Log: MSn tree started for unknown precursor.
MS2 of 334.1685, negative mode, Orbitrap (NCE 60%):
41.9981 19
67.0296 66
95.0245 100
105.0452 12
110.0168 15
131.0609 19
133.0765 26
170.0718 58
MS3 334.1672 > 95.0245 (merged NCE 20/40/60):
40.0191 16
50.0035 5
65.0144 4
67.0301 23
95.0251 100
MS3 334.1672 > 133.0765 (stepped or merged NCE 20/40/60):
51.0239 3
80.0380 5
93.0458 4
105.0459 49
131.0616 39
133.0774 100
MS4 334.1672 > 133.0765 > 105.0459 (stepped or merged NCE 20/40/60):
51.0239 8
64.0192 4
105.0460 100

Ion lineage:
C19H20N5O- -(C15H17N3)-> C4H3N2O-
C19H20N5O- -(C11H11N3O)-> C8H9N2- -(C2H4)-> C6H5N2-
{"adduct": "[M-H]-", "formula": "C19H21N5O", "smiles": "C1CN(c2cnc(-c3ccccc3)cn2)CCC1C(O)c1ncc[nH]1"}
